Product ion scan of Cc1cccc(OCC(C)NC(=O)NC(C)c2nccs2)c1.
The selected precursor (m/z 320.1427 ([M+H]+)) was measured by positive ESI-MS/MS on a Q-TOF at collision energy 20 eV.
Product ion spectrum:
(86.0065 0.04) C3H4NS+|(112.0221 0.83) C5H6NS+|(129.0487 1.00) C5H9N2S+|(155.0278 0.21) C6H7N2OS+|(166.1233 0.19) C10H16NO+
CCS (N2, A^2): 174.1
